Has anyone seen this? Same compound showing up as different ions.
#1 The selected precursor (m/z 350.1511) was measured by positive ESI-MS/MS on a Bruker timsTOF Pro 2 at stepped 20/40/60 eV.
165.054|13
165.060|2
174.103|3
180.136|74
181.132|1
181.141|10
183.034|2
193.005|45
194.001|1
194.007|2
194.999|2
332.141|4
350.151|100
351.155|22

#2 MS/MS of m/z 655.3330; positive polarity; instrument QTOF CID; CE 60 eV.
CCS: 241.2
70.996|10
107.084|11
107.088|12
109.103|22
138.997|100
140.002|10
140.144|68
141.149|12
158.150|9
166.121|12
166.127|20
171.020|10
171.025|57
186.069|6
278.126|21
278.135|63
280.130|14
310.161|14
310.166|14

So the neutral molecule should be 327.1619 from 350.1511 as [M+Na]+; 327.1629 from 655.3330 as [2M+H]+.
Proposed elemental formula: C15H25N3O3S
Fragment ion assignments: from the [M+Na]+ precursor, 332.141 C15H23N3NaO2S+; 180.136 C9H19NNaO+
Give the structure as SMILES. COCc1csc(NC(=O)N(C)CC2(O)CCCCCC2)n1
